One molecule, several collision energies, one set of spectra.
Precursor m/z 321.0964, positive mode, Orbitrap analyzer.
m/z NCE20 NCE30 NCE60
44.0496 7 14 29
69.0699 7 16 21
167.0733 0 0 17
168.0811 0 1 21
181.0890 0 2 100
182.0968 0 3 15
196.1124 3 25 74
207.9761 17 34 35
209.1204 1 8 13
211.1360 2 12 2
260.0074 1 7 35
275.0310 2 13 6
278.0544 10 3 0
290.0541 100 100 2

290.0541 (C15H17BrN+) dominates at low energy and 181.0890 (C13H11N+) at high energy.
adduct: [M+H]+
fragments: 290.0541 C15H17BrN+; 275.0310 C14H14BrN+; 260.0074 C13H11BrN+; 211.1360 C15H17N+; 209.1204 C15H15N+; 207.9761 C9H7BrN+; 196.1124 C14H14N+; 182.0968 C13H12N+
formula: C16H21BrN2
class: Indoles and derivatives / Tryptamines and derivatives
name: desformylflustrabromine
smiles: C=CC(C)(C)c1[nH]c2cc(Br)ccc2c1CCNC
main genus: Flustra
